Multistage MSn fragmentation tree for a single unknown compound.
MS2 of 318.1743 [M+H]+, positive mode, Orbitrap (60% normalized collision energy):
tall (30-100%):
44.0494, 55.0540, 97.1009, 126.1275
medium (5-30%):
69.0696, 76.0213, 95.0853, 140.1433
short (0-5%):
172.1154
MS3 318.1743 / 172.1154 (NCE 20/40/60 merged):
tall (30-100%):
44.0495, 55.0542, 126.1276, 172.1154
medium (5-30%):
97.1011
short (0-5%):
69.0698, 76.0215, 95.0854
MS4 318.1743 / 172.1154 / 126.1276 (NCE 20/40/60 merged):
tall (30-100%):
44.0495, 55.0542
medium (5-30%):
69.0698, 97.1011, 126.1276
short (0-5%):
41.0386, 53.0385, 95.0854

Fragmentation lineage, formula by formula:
C16H24N5S+, minus C7H6N4 gives C9H18NS+, minus CH2S gives C8H16N+
1. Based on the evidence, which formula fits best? C16H23N5S
2. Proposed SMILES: c1ccc(-n2nnnc2SCCNCC2CCCCC2)cc1
